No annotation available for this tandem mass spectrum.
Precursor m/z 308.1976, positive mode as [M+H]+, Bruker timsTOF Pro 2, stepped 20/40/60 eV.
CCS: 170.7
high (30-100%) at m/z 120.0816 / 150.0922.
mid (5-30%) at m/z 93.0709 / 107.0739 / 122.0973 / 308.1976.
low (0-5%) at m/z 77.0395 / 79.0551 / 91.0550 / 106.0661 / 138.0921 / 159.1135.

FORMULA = C16H25N3O3
SMILES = NC(=O)CC1(O)CCCN(Cc2c(C)cc(C)nc2OC)C1
NAME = 2-{3-hydroxy-1-[(2-methoxy-4,6-dimethylpyridin-3-yl)methyl]piperidin-3-yl}acetamide
